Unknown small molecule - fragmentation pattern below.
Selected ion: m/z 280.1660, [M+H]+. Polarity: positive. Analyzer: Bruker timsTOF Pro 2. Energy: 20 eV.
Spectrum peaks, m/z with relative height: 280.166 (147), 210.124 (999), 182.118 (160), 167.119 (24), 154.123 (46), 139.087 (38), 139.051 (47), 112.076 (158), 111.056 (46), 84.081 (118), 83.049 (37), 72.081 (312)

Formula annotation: C14H21N3O3. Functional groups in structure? amide; tertiary amine. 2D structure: Cc1cc(NC(=O)CN(CC2CCOC2)C2CC2)no1.
